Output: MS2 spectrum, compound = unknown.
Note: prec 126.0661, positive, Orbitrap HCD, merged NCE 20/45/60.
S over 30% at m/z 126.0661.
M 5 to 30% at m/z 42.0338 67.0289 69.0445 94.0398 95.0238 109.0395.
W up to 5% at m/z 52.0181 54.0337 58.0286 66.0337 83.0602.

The [M+H]+ assignment implies a neutral mass of 126.0661 - 1.0073 = 125.0588 Da.
Unambiguously C5H7N3O: the only formula within 5 ppm (-0.7 ppm, RDBE 4).
How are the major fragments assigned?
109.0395 C5H5N2O+, loss of ammonia (H3N)
95.0238 C4H3N2O+, loss of CH5N
94.0398 C4H4N3+, loss of methanol (CH4O)
69.0445 C3H5N2+, loss of C2H3NO
67.0289 C3H3N2+, loss of C2H5NO
Fragment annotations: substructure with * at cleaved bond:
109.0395 *c1ccnc(OC)n1
95.0238 *Oc1nccc(*)n1
94.0398 *c1nccc(N)n1
It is 2-methoxypyrimidin-4-amine, C5H7N3O; SMILES string COc1nccc(N)n1.
